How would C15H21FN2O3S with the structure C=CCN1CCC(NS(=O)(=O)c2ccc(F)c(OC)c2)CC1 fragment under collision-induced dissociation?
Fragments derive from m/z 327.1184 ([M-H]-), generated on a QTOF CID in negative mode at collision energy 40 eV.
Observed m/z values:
| m/z | rel. int. | ion |
|---|---|---|
| 111.0249 | 20 | C6H4FO- |
| 125.0396 | 20 |  |
| 127.0199 | 73 |  |
| 174.9869 | 37 | C6H4FO3S- |
| 189.0027 | 52 | C7H6FO3S- |
| 204.0129 | 31 |  |
| 230.0290 | 100 | C9H9FNO3S- |
| 285.0712 | 21 | C12H14FN2O3S- |
CCS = 179.5
